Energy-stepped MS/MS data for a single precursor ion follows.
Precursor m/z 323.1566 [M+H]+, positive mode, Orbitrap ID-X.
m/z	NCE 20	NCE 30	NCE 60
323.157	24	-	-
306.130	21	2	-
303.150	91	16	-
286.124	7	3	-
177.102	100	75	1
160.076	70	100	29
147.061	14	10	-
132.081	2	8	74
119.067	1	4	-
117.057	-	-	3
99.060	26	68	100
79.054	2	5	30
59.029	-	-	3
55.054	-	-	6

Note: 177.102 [C10H13N2O+] is the top peak at low CE, replaced by 99.060 [C6H8F+] once the energy is high.
Q: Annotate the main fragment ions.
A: 306.130 C17H18F2NO2+; 303.150 C17H20FN2O2+; 177.102 C10H13N2O+; 160.076 C10H10NO+; 147.061 C7H9F2O+; 132.081 C9H10N+; 99.060 C6H8F+; 79.054 C6H7+
Q: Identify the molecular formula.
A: C17H20F2N2O2
Q: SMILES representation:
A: NC(=O)C1Cc2ccccc2N(C(=O)C2CCCC(F)(F)C2)C1
